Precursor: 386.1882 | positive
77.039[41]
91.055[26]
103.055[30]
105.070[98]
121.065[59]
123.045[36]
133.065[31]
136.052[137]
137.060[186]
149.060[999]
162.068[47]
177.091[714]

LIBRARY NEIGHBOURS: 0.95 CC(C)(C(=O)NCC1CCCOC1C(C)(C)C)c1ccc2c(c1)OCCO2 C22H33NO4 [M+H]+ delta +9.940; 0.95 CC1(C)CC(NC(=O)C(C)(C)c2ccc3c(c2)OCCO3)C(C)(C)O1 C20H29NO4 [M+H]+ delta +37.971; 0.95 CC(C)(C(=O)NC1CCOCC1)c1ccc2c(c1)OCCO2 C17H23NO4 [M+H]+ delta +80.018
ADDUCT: [M+H]+
NEUTRAL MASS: 385.1802
FORMULA: C21H24FN3O3
NAME: 2-(2,3-dihydro-1,4-benzodioxin-6-yl)-N-[1-(3-fluoropyridin-2-yl)pyrrolidin-3-yl]-2-methylpropanamide
SMILES: CC(C)(C(=O)NC1CCN(c2ncccc2F)C1)c1ccc2c(c1)OCCO2
INSTRUMENT: Bruker timsTOF Pro 2
COLLISION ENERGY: 60 eV
CCS: 191.6
